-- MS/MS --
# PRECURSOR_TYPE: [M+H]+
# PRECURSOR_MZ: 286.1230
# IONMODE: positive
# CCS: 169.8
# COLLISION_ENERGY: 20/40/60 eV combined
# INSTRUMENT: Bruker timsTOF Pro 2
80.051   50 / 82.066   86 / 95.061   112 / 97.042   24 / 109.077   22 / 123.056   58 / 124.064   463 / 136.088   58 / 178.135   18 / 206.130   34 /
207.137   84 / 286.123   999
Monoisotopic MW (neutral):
285.1147
The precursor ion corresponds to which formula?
C12H20N3O3S+
Which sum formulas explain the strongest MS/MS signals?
207.137 C11H17N3O+, 206.130 C11H16N3O+, 136.088 C7H10N3+
Assignment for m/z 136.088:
C7H10N3+
Interpret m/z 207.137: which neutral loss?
CH3O2S
What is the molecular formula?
C12H19N3O3S
How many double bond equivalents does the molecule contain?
5
Q: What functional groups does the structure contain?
amide, pyrimidine
Please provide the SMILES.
CC(C(=O)Nc1cnc(C(C)(C)C)nc1)S(C)(=O)=O
What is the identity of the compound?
N-(2-tert-butylpyrimidin-5-yl)-2-methanesulfonylpropanamide
